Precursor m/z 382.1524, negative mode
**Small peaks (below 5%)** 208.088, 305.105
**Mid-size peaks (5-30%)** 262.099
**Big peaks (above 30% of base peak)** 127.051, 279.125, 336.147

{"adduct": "[M+HCOO]-", "neutral_mass": "337.1539", "formula": "C18H19N5O2", "groups": "amide, urea, benzene ring, pyrazole", "name": "N-[4-(1H-indazol-1-yl)phenyl]-3-[(methylcarbamoyl)amino]propanamide", "smiles": "CNC(=O)NCCC(=O)Nc1ccc(-n2ncc3ccccc32)cc1", "instrument": "Orbitrap ID-X", "collision_energy": "15% (normalized)"}
